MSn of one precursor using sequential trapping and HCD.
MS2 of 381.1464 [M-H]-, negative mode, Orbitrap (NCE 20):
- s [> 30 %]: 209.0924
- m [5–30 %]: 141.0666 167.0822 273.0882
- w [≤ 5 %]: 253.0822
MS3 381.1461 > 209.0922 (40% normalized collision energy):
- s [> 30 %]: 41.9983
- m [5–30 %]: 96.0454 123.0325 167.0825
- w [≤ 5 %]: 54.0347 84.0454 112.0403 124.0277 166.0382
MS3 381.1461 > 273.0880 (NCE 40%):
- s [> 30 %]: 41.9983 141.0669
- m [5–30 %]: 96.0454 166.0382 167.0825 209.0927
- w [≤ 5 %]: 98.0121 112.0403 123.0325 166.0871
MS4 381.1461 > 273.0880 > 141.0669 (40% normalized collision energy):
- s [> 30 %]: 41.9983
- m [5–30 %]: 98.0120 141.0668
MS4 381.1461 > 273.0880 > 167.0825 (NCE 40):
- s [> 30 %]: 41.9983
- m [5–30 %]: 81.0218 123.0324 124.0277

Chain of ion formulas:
C18H22FN2O6- -(C8H9FO3)-> C10H13N2O3-
C18H22FN2O6- -(C4H9FO2)-> C14H13N2O4- -(C8H4O2)-> C6H9N2O2-
C18H22FN2O6- -(C4H9FO2)-> C14H13N2O4- -(C6H2O2)-> C8H11N2O2-
Formula	C18H23FN2O6
Smiles	O=C(O)CC(NC(=O)C(NC(=O)OCc1ccccc1)C(C)C)C(=O)CF
